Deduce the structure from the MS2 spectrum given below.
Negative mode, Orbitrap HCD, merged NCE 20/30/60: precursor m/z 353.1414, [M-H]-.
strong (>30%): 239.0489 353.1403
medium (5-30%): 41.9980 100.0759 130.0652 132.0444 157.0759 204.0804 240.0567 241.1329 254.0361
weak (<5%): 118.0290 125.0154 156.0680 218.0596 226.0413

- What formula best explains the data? C21H23ClN2O
- SMILES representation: CC(C)CC(=O)NCC(c1ccccc1Cl)c1c[nH]c2ccccc12
